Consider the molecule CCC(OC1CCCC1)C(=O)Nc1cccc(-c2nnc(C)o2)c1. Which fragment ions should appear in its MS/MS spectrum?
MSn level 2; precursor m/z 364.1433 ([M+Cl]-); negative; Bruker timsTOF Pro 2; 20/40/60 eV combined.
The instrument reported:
- DOMINANT [>30%]: 117.0465 [C7H5N2-],271.1452,328.1672 [C18H22N3O3-]
- INTERMEDIATE [5-30%]: 174.0686
- MINOR [<5%]: 242.0880
CCS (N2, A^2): 196.5
